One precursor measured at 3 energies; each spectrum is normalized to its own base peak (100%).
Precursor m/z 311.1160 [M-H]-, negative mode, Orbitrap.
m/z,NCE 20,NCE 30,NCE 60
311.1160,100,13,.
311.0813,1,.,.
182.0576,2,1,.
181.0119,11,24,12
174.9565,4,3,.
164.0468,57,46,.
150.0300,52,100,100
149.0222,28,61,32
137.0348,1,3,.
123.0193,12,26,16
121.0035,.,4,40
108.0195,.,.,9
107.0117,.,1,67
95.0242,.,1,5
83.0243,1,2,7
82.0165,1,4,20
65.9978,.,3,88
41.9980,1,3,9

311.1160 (C16H15N4O3-) dominates at low energy and 150.0300 (C6H4N3O2-) at high energy.
{"fragments": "164.0468 C7H6N3O2-; 150.0300 C6H4N3O2-; 149.0222 C6H3N3O2-; 121.0035 C5HN2O2-; 107.0117 C4HN3O-", "formula": "C16H16N4O3", "name": "N-(2,6-DIMETHYLPHENYL)-2-{3-METHYL-4-OXO-4H,5H-[1,2]OXAZOLO[5,4-D]PYRIMIDIN-5-YL}ACETAMIDE", "smiles": "Cc1cccc(C)c1NC(=O)Cn1cnc2onc(C)c2c1=O"}
